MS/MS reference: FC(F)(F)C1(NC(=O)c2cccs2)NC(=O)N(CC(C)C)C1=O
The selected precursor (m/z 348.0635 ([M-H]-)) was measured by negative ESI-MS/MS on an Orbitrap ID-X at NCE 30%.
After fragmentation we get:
Big peaks (>30%): 41.9981, 126.0013, 185.9822, 205.9884, 305.0570
Mid-size peaks (5-30%): 135.9854, 143.9918, 181.0444
Small peaks (<5%): 68.9953, 196.0588, 248.9945, 285.0504, 348.0606
